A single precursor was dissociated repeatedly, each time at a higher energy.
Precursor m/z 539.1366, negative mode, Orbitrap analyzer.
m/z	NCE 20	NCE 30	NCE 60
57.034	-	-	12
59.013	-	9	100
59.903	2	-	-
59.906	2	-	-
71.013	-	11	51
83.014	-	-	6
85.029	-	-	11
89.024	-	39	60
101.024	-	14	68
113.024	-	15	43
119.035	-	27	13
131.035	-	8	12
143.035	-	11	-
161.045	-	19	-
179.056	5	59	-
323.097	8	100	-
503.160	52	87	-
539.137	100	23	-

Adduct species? [M+Cl]-
Which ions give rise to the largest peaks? 503.160 C18H31O16-, 323.097 C12H19O10-, 179.056 C6H11O6-, 161.045 C6H9O5-, 143.035 C6H7O4-, 131.035 C5H7O4-, 119.035 C4H7O4-, 113.024 C5H5O3-
Which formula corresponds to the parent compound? C18H32O16
Annotated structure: OCC1OC(OC2C(O)C(CO)OC2(CO)OC2OC(CO)C(O)C(O)C2O)C(O)C(O)C1O
Putative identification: Melezitose
